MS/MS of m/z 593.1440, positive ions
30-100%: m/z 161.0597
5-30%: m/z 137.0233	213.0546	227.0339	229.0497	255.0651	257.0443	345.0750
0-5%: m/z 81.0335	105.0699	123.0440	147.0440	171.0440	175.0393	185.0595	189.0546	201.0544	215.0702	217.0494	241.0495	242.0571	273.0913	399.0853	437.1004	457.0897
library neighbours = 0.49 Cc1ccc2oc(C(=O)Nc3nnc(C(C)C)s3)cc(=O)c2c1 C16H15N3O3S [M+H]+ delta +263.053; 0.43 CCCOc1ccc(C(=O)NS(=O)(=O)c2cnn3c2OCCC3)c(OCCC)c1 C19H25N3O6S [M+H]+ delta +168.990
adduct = [M+H]+
neutral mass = 592.1369
formula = C34H24O10
fragments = 257.0443 C14H9O5+, 255.0651 C15H11O4+, 213.0546 C13H9O3+, 161.0597 C10H9O2+, 137.0233 C7H5O3+
class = 2-arylbenzofuran flavonoids
smiles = CC12CC(c3ccc(O)cc3O1)C13OC1(c1ccc(O)cc1O)Oc1cc(-c4cc5ccc(O)cc5o4)cc(O)c1C3C2=O
name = Mulberrofuran q
reported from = Morus alba, Morus mongolica
instrument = Orbitrap ID-X
collision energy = NCE 60
